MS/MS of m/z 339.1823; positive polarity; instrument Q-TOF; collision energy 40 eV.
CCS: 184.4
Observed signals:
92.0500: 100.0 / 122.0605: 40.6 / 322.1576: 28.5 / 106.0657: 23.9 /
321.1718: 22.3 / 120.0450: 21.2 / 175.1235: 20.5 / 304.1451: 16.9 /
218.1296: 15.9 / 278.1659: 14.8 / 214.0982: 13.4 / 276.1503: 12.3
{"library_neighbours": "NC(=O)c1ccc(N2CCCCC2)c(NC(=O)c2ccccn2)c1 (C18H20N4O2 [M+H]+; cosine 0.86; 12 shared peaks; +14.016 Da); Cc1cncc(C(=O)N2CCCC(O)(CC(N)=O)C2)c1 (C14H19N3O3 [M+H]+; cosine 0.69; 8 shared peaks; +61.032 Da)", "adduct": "[M+H]+", "neutral_mass": "338.1743", "candidate_formulas": "C19H22N4O2 (+2.2 ppm), C14H28FN2O4P (-6.1 ppm), C18H26O6 (+6.2 ppm), C15H28ClFN2O3 (-6.6 ppm), C17H21F3N4 (+9.4 ppm); 38 CHNOPSFCl formulas within 10 ppm", "formula": "C19H22N4O2", "neutral_losses": "H3N (ammonia) to 322.1576, H2O (water) to 321.1718", "rdbe": "11", "groups": "amide; aniline nitrogen; benzene ring; pyridine; piperidine", "smiles": "Cc1cccc(C(=O)Nc2cc(C(N)=O)ccc2N2CCCCC2)n1"}
